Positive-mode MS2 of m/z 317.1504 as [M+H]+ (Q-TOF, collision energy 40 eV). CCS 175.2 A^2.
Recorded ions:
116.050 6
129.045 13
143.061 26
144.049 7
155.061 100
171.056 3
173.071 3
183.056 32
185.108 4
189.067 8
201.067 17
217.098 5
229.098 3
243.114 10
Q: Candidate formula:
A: C17H20N2O4
Q: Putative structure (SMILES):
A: CCOC(=O)c1cc(NC(=O)COC(C)C)c2ccccc2n1
Q: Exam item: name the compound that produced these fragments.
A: ethyl 4-[2-(propan-2-yloxy)acetamido]quinoline-2-carboxylate
